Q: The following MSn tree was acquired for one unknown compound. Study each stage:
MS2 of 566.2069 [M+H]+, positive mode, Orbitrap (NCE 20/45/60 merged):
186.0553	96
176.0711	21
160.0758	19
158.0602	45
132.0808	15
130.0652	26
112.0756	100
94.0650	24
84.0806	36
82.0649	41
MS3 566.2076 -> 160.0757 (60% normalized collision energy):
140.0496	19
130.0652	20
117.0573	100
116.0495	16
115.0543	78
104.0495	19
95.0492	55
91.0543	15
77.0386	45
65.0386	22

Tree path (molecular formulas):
C31H29ClN7O2+ -(C21H19ClN6O)-> C10H10NO+
{"formula": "C31H28ClN7O2", "smiles": "CN(C)CC=CC(=O)Nc1cccc(C(=O)Nc2cccc(Nc3ncc(Cl)c(-c4c[nH]c5ccccc45)n3)c2)c1", "name": "THZ2"}
